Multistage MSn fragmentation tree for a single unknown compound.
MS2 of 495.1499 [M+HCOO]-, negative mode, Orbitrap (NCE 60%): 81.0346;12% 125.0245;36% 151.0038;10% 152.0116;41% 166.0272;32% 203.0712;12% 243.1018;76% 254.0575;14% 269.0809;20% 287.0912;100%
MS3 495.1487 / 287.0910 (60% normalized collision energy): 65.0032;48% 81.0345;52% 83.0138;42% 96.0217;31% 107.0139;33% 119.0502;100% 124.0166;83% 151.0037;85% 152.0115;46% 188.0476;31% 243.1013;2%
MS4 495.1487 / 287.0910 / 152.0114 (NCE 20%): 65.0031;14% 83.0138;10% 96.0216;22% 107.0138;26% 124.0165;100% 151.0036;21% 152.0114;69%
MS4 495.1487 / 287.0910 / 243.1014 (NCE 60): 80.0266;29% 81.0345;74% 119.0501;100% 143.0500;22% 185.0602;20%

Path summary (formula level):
C23H27O12-, minus C7H12O7 gives C16H15O5-, minus CO2 gives C15H15O3-
Molecular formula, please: C22H26O10
Which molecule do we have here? Asebotin
Candidate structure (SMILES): COc1cc(O)c(C(=O)CCc2ccc(O)cc2)c(OC2OC(CO)C(O)C(O)C2O)c1
